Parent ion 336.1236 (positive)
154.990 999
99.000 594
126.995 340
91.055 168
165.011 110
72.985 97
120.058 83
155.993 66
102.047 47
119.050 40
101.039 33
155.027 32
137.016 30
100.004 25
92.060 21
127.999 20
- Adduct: [M+H]+
- What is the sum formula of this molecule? C15H18ClN5O2
- Elemental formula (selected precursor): C15H19ClN5O2+
- What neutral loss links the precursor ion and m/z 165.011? C6H13N5O
- Which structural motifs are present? amide, benzene ring, piperidine, aryl chloride
- Translate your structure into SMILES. CCOc1cc(Cl)ccc1C(=O)N1CCCC(c2nn[nH]n2)C1
- Which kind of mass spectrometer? Bruker timsTOF Pro 2
- Collision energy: 60 eV
- Collision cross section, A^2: 177.0
